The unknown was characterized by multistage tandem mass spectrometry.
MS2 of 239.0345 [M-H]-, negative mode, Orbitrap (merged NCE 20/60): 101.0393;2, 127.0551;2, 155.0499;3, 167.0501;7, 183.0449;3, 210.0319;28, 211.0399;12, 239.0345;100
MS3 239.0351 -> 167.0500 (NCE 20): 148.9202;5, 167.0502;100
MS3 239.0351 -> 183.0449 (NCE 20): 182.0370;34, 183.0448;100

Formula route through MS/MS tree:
C14H7O4- -(C2O3)-> C12H7O-
C14H7O4- -(C2O2)-> C12H7O2-
FORMULA: C14H8O4
CLASS: Benzenoids > Anthracenes > Anthraquinones
NAME: Alizarin
SMILES: Oc1ccc2c(c1O)C(=O)c1ccccc1C2=O
